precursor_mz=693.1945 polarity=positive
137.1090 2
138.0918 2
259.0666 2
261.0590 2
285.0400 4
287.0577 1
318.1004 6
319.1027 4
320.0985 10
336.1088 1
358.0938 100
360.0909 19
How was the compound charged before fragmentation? [2M+Na]+
MONOISOTOPIC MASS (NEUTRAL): 335.1037
Anyone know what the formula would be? C16H18ClN3O3
Annotated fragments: 318.1004 C16H17ClN3O2+; 285.0400 C13H11ClN2NaO2+
Tentative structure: CNC(=O)CC1(O)CCCN(C(=O)c2cc(C#N)ccc2Cl)C1
Instrument: Bruker timsTOF Pro 2
CE: 60 eV
Collision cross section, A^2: 242.4
